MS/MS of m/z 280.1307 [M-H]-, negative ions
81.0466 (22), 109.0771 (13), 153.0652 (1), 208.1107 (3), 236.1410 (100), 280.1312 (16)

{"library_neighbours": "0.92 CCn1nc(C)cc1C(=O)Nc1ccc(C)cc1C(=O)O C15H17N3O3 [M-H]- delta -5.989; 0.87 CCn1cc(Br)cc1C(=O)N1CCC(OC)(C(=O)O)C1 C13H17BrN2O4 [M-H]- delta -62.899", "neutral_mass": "281.1376", "formula": "C13H19N3O4", "fragments": "236.1410 C12H18N3O2-; 208.1107 C10H14N3O2-; 109.0771 C6H9N2-; 81.0466 C4H5N2-", "neutral_losses": "CO2 (carbon dioxide) to 236.1410", "rdbe": "6", "smiles": "CCn1nc(C)cc1C(=O)N1CCOCC1CC(=O)O", "instrument": "Bruker timsTOF Pro 2", "collision_energy": "20 eV", "ccs": "169.4"}
